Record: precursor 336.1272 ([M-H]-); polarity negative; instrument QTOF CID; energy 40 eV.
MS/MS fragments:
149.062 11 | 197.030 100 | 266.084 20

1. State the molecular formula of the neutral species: C17H23NO4S
2. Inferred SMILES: CC1Cc2cc(S(=O)(=O)NC3C4CCOC4C3(C)C)ccc2O1
